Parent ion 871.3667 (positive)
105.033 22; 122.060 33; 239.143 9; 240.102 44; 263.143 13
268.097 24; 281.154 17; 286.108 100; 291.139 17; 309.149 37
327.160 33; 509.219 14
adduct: [M+NH4]+
neutral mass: 853.3310
formula: C47H51NO14
fragments: 286.108 C16H16NO4+; 268.097 C16H14NO3+; 240.102 C15H14NO2+; 122.060 C7H8NO+; 105.033 C7H5O+
class: Prenol lipids / Diterpenoids
smiles: CC(=O)OC1C(=O)C2(C)C(O)CC3OCC3(OC(C)=O)C2C(OC(=O)c2ccccc2)C2(O)CC(OC(=O)C(O)C(NC(=O)c3ccccc3)c3ccccc3)C(C)=C1C2(C)C
instrument: Orbitrap ID-X
collision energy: NCE 20
